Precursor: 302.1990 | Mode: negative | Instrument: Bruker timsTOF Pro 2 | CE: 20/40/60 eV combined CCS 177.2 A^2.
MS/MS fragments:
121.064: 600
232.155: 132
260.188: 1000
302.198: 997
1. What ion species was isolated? [M-H]-
2. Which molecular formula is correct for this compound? C16H25N5O
3. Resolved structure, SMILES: CC(=O)N(CC1CCCN1Cc1nc(C2CC2)n[nH]1)C1CC1
